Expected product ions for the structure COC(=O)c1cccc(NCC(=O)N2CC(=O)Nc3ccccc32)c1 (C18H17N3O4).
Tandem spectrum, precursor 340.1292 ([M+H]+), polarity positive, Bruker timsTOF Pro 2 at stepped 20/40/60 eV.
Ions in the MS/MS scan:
> 30 %: 164.0713. 5–30 %: 104.0499	132.0448	308.1038. ≤ 5 %: 77.0388	103.0182	119.0605	135.0447	147.0558.
